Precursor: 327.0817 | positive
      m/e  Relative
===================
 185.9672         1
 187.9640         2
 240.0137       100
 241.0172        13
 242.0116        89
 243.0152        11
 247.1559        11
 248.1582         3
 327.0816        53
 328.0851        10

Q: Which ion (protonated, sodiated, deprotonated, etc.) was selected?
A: [M+H]+
Q: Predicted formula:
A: C13H19BrN4O
Q: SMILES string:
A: c1ncc(Br)c(N2CCCC2CN2CCOCC2)n1
Q: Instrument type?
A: Bruker timsTOF Pro 2
Q: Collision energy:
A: 20 eV
Q: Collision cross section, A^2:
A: 162.0
